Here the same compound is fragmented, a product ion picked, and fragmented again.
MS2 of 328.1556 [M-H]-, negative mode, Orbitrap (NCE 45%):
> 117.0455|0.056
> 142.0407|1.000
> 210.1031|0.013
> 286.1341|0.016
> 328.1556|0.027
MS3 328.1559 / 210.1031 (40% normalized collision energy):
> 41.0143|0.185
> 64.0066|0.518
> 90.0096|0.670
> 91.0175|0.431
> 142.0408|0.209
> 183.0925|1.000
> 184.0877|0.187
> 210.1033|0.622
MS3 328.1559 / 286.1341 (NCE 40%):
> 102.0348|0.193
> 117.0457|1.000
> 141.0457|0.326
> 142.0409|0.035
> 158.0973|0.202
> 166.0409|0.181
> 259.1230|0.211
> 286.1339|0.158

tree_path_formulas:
C20H18N5-, minus C7H6N2 gives C13H12N3-
C20H18N5-, minus CH2N2 gives C19H16N3-
formula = C20H19N5
smiles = Cc1cc(C)c(Nc2ccnc(Nc3ccc(C#N)cc3)n2)c(C)c1
name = Dapivirine
